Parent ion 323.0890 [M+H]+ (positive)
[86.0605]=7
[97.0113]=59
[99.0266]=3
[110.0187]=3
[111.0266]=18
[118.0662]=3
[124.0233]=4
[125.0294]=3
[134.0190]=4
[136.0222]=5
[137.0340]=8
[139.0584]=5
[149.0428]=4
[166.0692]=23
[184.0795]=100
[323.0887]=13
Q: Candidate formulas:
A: C7H11F5N6O3 (+1.4 ppm), C15H18N2O2S2 (+2.3 ppm), C13H7FN10 (-6.8 ppm), C15H15FN2O3S (+9.3 ppm), C12H14N6O3S (-9.6 ppm); 85 CHNOPSFCl formulas within 10 ppm
Q: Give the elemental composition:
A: C15H18N2O2S2
Q: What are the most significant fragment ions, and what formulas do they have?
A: 184.0795 C9H14NOS+; 166.0692 C9H12NS+; 97.0113 C5H5S+
Q: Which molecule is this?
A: 2-methyl-6-(thiophen-3-yl)-N-[(thiophen-3-yl)methyl]morpholine-4-carboxamide
Q: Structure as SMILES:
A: CC1CN(C(=O)NCc2ccsc2)CC(c2ccsc2)O1
Q: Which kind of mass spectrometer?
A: Bruker timsTOF Pro 2
Q: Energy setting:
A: 20/40/60 eV combined
Q: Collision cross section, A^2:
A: 176.8
